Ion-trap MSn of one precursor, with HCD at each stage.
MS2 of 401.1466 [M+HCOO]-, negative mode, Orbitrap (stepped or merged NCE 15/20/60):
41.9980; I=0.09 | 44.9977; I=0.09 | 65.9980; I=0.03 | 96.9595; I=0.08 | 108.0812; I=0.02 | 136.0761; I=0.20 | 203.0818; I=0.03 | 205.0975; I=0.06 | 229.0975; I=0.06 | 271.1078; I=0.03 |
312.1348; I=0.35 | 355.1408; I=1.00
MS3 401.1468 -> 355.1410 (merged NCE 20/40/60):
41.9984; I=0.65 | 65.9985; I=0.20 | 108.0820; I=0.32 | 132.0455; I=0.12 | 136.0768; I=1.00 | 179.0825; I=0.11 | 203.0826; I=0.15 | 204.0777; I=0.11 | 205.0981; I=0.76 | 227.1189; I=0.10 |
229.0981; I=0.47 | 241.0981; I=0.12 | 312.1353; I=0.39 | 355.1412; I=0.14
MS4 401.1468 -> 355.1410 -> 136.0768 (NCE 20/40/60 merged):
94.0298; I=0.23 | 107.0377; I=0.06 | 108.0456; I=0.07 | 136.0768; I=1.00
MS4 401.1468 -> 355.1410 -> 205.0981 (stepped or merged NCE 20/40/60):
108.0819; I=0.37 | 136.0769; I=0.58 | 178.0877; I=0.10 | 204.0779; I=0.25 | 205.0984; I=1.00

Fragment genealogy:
C19H21N4O6- -(CH2O2)-> C18H19N4O4- -(C10H9N3O3)-> C8H10NO-
C19H21N4O6- -(CH2O2)-> C18H19N4O4- -(C7H6N2O2)-> C11H13N2O2-
Formula	C18H20N4O4
Smiles	CC(C)c1cc(C(=O)N2CC3CC2C3c2ocnc2C(N)=O)cc(=O)[nH]1
